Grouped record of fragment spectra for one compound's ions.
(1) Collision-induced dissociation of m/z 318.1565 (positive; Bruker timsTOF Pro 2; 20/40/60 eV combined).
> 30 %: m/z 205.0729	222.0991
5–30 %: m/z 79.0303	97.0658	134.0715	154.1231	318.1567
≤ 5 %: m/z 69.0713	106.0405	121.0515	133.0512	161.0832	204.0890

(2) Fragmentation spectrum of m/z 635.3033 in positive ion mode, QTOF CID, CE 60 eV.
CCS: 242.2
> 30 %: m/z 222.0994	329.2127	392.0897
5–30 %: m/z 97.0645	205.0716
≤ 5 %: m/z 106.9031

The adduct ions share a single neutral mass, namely 317.1492 from 318.1565 as [M+H]+; 317.1480 from 635.3033 as [2M+H]+.
Question: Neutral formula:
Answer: C15H19N5O3
Question: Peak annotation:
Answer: from the [M+H]+ precursor, 222.0991 C9H12N5O2+; 205.0729 C9H9N4O2+; 154.1231 C9H16NO+; 97.0658 C6H9O+; 79.0303 C4H3N2+
Question: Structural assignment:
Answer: c1(-c2ncccn2)noc(=O)n1CCCNC(=O)C1CCCC1
